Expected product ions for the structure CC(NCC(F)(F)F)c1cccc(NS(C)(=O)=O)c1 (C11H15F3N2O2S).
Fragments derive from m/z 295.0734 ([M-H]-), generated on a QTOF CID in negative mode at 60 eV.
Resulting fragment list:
118.0665: 100 = C8H8N-
116.0509: 92 = C8H6N-
196.0445: 72 = C9H10NO2S-
117.0584: 55 = C8H7N-
76.9702: 34 = CHO2S-
181.0200: 19
68.9967: 17 = CF3-
120.0823: 14 = C8H10N-
CCS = 165.2
